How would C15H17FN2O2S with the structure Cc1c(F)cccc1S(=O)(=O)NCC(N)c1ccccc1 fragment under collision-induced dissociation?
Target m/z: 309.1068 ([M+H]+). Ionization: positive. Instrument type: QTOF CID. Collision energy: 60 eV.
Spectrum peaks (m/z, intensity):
Strong [>30%]:
109.045 [C7H6F+] 83.029
Medium [5-30%]:
91.055 [C7H7+] 118.066 89.039 [C7H5+]
Weak [<5%]:
117.058
Collision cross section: 172.7
